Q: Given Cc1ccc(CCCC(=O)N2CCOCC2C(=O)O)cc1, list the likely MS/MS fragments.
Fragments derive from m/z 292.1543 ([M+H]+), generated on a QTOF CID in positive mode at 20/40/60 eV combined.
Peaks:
77.0388 : 6%
79.0544 : 7%
86.0604 : 38%
91.0545 : 4%
103.0545 : 5%
105.0701 : 86%
119.0858 : 9%
127.0548 : 4%
128.0626 : 22%
132.0659 : 66%
143.0859 : 20%
161.0966 : 100%
